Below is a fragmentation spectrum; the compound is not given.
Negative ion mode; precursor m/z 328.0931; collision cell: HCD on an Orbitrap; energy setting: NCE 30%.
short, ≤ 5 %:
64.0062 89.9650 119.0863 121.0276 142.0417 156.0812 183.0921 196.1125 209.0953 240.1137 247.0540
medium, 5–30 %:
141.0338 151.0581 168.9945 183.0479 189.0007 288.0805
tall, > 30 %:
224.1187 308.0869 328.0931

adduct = [M-H]-
neutral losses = FH (hydrogen fluoride) to 308.0869
formula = C14H17F2N3O2S
smiles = Cc1cc(C)c(S(=O)(=O)Nc2c(C(F)F)n[nH]c2C)c(C)c1
